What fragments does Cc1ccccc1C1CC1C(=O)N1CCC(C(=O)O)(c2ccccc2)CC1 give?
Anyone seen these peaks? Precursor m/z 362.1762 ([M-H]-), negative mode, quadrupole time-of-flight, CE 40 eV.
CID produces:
strong (>30%): 157.065 [C11H9O-] 188.108 [C12H14NO-]
medium (5-30%): 131.087 [C10H11-] 233.132 247.151 316.173 [C22H22NO-]
weak (<5%): 200.108 [C13H14NO-] 213.116 [C14H15NO-]
Collision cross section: 211.2
